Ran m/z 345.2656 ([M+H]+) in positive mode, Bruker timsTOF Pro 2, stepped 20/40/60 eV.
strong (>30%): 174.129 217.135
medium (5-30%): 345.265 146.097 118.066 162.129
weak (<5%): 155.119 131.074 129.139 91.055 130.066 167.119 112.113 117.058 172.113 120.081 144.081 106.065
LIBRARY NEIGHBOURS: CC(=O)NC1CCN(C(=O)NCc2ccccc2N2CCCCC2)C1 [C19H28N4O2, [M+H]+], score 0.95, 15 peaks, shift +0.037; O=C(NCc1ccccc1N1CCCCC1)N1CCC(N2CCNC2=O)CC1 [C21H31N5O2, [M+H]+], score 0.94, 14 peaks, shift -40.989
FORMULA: C20H32N4O
SMILES: C(N)CC1CCCN(C(=O)NCc2ccccc2N2CCCCC2)C1
